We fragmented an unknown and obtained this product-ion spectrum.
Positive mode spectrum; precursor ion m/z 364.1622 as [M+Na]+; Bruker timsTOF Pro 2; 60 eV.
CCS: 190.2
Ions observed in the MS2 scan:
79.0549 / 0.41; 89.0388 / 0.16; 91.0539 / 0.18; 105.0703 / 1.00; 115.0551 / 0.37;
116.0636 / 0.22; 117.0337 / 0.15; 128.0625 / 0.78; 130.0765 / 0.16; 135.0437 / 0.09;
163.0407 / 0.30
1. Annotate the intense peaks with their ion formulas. 128.0625 C10H8+, 117.0337 C8H5O+, 116.0636 C9H8+, 115.0551 C9H7+, 105.0703 C8H9+, 91.0539 C7H7+, 89.0388 C7H5+, 79.0549 C6H7+
2. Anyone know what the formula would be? C19H23N3O3
3. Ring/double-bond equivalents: 10
4. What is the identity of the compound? 6-(8-methoxy-2,2,4-trimethyl-1,2,3,4-tetrahydroquinoline-1-carbonyl)-2-methyl-2,3-dihydropyridazin-3-one
5. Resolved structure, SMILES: COc1cccc2c1N(C(=O)c1ccc(=O)n(C)n1)C(C)(C)CC2C
